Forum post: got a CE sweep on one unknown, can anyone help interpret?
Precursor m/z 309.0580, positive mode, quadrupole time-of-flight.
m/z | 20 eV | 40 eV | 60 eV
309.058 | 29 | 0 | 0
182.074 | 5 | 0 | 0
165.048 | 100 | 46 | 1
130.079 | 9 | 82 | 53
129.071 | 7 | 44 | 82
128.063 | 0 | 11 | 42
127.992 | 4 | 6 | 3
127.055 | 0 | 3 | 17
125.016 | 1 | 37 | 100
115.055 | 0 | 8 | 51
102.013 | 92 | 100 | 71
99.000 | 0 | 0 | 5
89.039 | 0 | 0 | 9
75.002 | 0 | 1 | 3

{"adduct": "[M+H]+", "fragments": "130.079 C10H10+, 129.071 C10H9+, 128.063 C10H8+, 127.055 C10H7+, 115.055 C9H7+, 102.013 C2H4N3S+", "formula": "C13H13ClN4OS", "smiles": "c1cc(C(NC(=O)Nc2nncs2)C2CC2)ccc1Cl"}
